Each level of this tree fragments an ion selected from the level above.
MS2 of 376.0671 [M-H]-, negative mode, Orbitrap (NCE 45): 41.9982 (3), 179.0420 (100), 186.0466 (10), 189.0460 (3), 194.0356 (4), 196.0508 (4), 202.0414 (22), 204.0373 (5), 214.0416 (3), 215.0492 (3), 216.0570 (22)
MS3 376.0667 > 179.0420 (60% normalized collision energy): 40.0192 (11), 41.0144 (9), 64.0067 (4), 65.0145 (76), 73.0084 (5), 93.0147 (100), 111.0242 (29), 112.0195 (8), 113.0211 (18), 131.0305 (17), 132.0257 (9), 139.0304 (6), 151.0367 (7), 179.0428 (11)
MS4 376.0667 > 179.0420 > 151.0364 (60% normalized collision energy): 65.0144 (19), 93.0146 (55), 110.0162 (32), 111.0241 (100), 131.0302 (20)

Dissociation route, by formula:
C18H13ClF2N3O2- -(C9H8ClNO2)-> C9H5F2N2- -(N2)-> C9H5F2-
{"formula": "C18H14ClF2N3O2", "smiles": "O=C(NCC(O)c1cccc(Cl)c1)c1cn[nH]c1-c1c(F)cccc1F"}
